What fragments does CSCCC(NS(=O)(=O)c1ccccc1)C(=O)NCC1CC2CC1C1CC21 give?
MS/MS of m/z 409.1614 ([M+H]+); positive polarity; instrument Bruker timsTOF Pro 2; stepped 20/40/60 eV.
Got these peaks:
77.039   28, 79.054   27, 93.070   40, 121.101   37, 138.128   38, 244.047   94, 361.158   100, 409.162   51
Ion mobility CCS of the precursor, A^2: 198.7
